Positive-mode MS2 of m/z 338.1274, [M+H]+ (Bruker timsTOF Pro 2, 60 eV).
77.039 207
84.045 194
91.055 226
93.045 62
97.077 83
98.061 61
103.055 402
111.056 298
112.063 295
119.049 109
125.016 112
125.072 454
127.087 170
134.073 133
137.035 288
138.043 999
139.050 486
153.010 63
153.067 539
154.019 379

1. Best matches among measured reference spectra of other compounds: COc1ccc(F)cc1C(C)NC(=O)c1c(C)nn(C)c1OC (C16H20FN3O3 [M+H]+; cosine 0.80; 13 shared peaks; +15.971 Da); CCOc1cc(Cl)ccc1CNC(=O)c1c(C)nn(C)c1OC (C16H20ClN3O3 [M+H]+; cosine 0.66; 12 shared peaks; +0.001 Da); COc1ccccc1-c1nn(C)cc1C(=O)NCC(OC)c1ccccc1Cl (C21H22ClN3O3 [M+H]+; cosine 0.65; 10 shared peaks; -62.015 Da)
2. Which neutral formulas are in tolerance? C16H20ClN3O3 (+2.4 ppm), C11H20FN5O4S (-5.6 ppm), C16H20ClF4N (-5.7 ppm), C11H17F6N3O2 (-7.0 ppm); 61 CHNOPSFCl formulas within 10 ppm
3. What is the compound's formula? C16H20ClN3O3
4. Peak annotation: 153.067 C7H9N2O2+; 139.050 C6H7N2O2+; 125.072 C6H9N2O+
5. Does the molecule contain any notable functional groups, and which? amide; methoxy; benzene ring; pyrazole; aryl chloride
6. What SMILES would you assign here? C(Cc1cc(Cl)ccc1OC)NC(=O)c1c(C)nn(C)c1OC
7. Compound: N-[2-(5-chloro-2-methoxyphenyl)ethyl]-5-methoxy-1,3-dimethyl-1H-pyrazole-4-carboxamide
